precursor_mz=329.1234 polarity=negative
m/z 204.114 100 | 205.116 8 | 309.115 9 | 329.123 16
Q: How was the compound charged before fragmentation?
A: [M-H]-
Q: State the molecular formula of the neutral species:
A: C14H17F3N4O2
Q: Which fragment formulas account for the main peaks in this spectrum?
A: 309.115 C14H15F2N4O2-; 204.114 C11H14N3O-
Q: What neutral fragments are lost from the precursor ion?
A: FH (hydrogen fluoride) to 309.115
Q: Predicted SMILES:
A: CN1CCN(CC(=O)NC(=O)NCC(F)(F)F)c2ccccc21
Q: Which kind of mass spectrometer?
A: Bruker timsTOF Pro 2
Q: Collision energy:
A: 20 eV
Q: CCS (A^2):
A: 176.8
